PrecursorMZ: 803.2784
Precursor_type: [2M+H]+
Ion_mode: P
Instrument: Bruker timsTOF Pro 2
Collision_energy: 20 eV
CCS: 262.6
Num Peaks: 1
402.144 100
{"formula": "C21H18F3N3O2", "precursor_ion": "C42H37F6N6O4+"}
